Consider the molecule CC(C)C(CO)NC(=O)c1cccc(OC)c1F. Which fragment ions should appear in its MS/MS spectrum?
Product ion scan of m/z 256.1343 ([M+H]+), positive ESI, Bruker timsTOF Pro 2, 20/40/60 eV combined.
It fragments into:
MZ:
256.135 238.123 170.062 153.035 127.056 125.040 112.032 110.017 97.045 95.029 86.096 82.021 77.039 75.023 74.015
Relative intensity:
9 4 7 100 3 18 5 23 4 22 4 4 14 6 2
